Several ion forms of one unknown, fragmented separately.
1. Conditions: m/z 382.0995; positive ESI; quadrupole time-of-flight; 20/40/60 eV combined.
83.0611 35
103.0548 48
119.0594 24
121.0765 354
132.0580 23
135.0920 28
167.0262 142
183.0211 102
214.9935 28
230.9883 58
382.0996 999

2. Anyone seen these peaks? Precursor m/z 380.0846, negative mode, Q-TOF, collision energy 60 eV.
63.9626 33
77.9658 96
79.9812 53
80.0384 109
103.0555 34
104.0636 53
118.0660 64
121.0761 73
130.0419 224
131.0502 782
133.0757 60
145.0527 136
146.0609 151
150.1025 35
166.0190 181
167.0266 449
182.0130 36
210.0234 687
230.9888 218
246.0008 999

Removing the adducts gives 381.0922 from 382.0995 as [M+H]+, 381.0919 from 380.0846 as [M-H]-.
FORMULA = C17H20ClN3O3S
FRAGMENTS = from the [M+H]+ precursor, 230.9883 C9H8ClO3S+, 167.0262 C9H8ClO+, 121.0765 C7H9N2+, 103.0548 C8H7+, 83.0611 C4H7N2+
SMILES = CC1Cc2cc(S(=O)(=O)NCC3CCn4ccnc4C3)cc(Cl)c2O1
